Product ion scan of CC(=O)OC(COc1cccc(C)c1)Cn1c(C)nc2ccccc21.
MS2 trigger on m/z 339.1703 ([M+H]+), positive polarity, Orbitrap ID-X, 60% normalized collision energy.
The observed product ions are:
m/z 119.0851  100 "C9H11+", 91.0538  55 "C7H7+", 117.0694  31 "C9H9+", 157.0756  28 "C10H9N2+", 147.0799  26 "C10H11O+", 173.1070  22 "C11H13N2+", 133.0756  14 "C8H9N2+", 105.0696  14 "C8H9+", 132.0566  10 "C9H8O+", 129.0693  10 "C10H9+", 171.0910  9 "C11H11N2+", 55.0176  8 "C3H3O+".
